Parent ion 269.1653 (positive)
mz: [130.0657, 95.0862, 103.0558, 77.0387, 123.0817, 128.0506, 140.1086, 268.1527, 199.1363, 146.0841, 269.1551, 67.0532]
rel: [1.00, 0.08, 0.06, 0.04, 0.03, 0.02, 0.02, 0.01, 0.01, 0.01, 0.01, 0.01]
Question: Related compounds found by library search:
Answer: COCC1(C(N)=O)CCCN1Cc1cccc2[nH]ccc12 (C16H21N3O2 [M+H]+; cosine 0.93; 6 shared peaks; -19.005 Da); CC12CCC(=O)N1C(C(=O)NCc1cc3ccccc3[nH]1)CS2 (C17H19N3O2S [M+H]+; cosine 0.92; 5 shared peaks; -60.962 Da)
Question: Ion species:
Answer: [M+H]+
Question: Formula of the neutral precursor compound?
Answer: C17H20N2O
Question: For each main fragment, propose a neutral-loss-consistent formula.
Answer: 130.0657 C9H8N+; 103.0558 C8H7+; 95.0862 C7H11+; 77.0387 C6H5+
Question: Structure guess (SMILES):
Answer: O=C(NCc1cc2ccccc2[nH]1)C1CC2CCC1C2
Question: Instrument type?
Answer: Bruker timsTOF Pro 2
Question: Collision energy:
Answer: stepped 20/40/60 eV
Question: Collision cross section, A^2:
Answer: 166.4
